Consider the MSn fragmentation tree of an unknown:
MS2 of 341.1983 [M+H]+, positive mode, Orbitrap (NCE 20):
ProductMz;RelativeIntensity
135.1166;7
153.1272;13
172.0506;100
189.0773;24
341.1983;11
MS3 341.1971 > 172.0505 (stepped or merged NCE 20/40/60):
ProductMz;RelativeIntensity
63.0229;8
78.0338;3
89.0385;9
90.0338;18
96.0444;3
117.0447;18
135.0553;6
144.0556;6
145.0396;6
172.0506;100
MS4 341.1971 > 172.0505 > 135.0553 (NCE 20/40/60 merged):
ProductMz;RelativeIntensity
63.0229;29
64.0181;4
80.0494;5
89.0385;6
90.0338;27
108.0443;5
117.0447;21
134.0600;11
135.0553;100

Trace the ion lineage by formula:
C19H25N4O2+ -(C10H19NO)-> C9H6N3O+
Question: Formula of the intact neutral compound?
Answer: C19H24N4O2
Question: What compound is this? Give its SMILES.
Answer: O=C(NC1CCOC2(CCCCC2)C1)c1cccnc1-n1cccn1
